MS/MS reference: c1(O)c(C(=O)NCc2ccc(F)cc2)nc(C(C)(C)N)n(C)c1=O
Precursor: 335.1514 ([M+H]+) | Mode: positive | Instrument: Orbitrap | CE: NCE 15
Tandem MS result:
major (30-100%) at m/z 58.0648, 278.0938.
moderate (5-30%) at m/z 109.0445, 335.1509.
